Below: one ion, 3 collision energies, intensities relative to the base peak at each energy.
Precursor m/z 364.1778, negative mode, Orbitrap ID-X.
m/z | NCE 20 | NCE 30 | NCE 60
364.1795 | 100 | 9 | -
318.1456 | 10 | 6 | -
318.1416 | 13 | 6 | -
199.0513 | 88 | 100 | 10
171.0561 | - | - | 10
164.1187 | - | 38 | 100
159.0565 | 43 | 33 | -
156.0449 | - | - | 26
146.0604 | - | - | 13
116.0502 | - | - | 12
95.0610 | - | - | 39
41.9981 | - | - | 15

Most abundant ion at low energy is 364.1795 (C20H22N5O2-); at high energy it is 164.1187 (C9H14N3-).
adduct: [M-H]-
formula: C20H23N5O2
smiles: Cc1cc(C2CCCN(C(=O)Cn3cc(C(N)=O)c4ccccc43)C2)n[nH]1
